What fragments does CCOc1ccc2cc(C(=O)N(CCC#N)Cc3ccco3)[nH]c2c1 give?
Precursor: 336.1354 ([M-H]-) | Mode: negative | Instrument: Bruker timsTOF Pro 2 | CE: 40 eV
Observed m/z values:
S (above 30% of base peak) | 131.0380	254.0693
M (5-30%) | 94.0294	160.0763	174.0431	184.0402	185.0343	283.1000
Collision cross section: 195.9
